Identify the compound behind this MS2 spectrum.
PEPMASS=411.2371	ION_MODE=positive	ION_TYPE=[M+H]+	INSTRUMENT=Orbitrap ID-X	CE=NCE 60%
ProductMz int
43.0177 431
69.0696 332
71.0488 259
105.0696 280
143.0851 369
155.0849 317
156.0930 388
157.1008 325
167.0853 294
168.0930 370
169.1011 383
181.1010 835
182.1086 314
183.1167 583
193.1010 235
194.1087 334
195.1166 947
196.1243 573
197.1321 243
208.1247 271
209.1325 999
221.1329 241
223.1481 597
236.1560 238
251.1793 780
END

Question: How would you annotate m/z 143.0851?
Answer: C11H11+
Question: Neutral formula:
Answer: C22H34O7
Question: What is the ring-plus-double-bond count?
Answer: 6
Question: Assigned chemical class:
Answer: Lipids and lipid-like molecules / Prenol lipids
Question: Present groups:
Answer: ester, alcohol, epoxide
Question: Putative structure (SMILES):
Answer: CC(=O)OC1CC23CC(C)(O)C(CCC2C(C)(O)C2C4OC4C(C)(C)C12O)C3O
Question: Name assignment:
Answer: Rhodojaponin II
Question: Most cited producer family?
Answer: Ericaceae
